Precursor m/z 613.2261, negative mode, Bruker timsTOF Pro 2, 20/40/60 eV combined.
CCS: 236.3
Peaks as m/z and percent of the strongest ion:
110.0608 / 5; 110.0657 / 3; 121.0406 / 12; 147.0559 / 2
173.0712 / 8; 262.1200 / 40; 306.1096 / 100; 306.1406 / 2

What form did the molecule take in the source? [2M-H]-. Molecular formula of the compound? C14H17N3O5. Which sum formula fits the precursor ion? C28H33N6O10-. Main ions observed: 306.1096 C14H16N3O5-, 262.1200 C13H16N3O3-, 121.0406 C6H5N2O-. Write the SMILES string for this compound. c1(C(=O)NC2(CC(N)=O)CCOCC2)cccc(C(=O)O)n1.
